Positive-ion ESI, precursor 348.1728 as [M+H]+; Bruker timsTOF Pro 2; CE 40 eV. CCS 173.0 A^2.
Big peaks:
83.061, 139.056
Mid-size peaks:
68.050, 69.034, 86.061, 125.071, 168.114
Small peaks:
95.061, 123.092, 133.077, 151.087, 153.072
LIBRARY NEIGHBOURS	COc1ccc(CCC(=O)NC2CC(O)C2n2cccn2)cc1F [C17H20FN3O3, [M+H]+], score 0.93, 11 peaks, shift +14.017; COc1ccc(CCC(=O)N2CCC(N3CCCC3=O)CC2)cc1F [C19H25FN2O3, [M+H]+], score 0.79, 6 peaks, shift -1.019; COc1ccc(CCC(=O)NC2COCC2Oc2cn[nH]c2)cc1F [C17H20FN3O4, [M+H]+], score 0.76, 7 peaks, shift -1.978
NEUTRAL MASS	347.1645
CANDIDATE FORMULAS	C18H22FN3O3 (+2.9 ppm), C12H24F3N3O5 (-3.7 ppm), C16H19F2N7 (-4.3 ppm), C11H25N9S2 (-5.5 ppm); 52 CHNOPSFCl formulas within 10 ppm
FORMULA	C18H22FN3O3
FRAGMENTS	153.072 C9H10FO+, 139.056 C8H8FO+, 125.071 C6H9N2O+, 123.092 C7H11N2+, 86.061 C4H8NO+, 83.061 C4H7N2+, 69.034 C4H5O+, 68.050 C4H6N+
SMILES	O(C)c1ccc(CCC(=O)NC2CC(O)C2n2cc(C)cn2)cc1F
